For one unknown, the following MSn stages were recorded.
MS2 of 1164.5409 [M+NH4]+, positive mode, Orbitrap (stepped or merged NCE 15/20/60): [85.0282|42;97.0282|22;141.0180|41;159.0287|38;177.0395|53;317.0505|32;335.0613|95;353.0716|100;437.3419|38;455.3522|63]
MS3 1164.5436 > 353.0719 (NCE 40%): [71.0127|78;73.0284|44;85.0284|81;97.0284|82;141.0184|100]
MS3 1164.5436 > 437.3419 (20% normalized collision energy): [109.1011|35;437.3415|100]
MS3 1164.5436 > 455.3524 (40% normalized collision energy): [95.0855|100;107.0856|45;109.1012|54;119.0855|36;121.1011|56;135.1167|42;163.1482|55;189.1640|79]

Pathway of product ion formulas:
C54H86NO26+ -(C24H41NO24)-> C30H45O2+
C54H86NO26+ -(C24H39NO23)-> C30H47O3+
1. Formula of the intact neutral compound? C54H82O26
2. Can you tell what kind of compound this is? Lipids and lipid-like molecules > Prenol lipids > Terpene glycosides
3. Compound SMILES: CC1OC(OC2C(OC3C(OC4C(OC5CCC6(C)C(CCC7(C)C6CC=C6C8CC(C)(C(=O)O)CCC8(C)CCC67C)C5(C)CO)OC(C(=O)O)C(O)C4O)OC(C(=O)O)C(O)C3O)OC(C(=O)O)C(O)C2O)C(O)C(O)C1O
